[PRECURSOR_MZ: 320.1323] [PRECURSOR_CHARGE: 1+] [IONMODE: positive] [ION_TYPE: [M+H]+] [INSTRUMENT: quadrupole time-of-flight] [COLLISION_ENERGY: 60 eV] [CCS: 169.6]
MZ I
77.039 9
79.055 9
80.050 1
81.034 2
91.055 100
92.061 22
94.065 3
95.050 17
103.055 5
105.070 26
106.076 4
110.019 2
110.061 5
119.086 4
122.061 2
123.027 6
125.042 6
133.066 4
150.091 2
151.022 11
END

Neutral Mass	319.1242
Precursor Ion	C17H22NO3S+
Fragments	105.070 C8H9+; 95.050 C6H7O+; 91.055 C7H7+
Diagnostic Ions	77.039 = phenyl
Formula	C17H21NO3S
Rdbe	8
Groups	amide; benzene ring; alkyne
Smiles	C#CCNC(=O)C1(S(=O)(=O)c2cc(C)ccc2C)CCCC1
Name	1-(2,5-dimethylbenzenesulfonyl)-N-(prop-2-yn-1-yl)cyclopentane-1-carboxamide
